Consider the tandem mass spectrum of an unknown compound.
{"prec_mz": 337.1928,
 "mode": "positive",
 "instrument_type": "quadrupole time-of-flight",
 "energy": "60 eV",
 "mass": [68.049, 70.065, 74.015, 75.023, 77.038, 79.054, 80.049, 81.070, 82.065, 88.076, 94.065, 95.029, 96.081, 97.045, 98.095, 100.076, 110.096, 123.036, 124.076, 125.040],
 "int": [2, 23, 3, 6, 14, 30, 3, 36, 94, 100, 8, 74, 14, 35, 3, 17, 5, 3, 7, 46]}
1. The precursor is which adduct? [M+H]+
2. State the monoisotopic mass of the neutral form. 336.1849
3. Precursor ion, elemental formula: C18H26FN2O3+
4. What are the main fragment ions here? 125.040 C7H6FO+, 95.029 C6H4F+, 88.076 C4H10NO+, 82.065 C5H8N+, 81.070 C6H9+
5. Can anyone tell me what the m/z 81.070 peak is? C6H9+
6. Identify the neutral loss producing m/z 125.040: C11H20N2O2
7. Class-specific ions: 100.076 = methylene-morpholinium, 77.038 = phenyl
8. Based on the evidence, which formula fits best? C18H25FN2O3
9. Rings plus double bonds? 7
10. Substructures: amide; tertiary amine; benzene ring; piperidine; morpholine; aryl fluoride
11. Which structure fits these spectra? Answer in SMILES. CC1(N2CCOCC2)CCN(C(=O)COc2cccc(F)c2)CC1
